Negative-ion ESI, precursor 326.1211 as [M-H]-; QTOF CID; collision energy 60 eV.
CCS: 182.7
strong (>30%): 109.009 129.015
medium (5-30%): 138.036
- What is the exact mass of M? 327.1282
- Formula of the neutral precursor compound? C16H19F2NO4
- Product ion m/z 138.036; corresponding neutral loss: C9H13FO3
- Connectivity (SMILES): O=C(O)CC1CCCN(C(=O)COc2ccc(F)cc2F)CC1
- Which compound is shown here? 2-{1-[2-(2,4-difluorophenoxy)acetyl]azepan-4-yl}acetic acid
